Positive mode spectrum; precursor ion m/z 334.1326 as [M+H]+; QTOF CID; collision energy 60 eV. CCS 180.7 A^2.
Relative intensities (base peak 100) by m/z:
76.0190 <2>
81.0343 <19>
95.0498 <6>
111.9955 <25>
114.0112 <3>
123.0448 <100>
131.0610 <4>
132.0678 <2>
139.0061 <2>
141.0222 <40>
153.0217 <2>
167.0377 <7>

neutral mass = 333.1244
precursor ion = C17H21ClN3O2+
formula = C17H20ClN3O2
rdbe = 9
smiles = c1cc(N2CCC(NC(=O)c3cc(C)oc3C)CC2)ncc1Cl
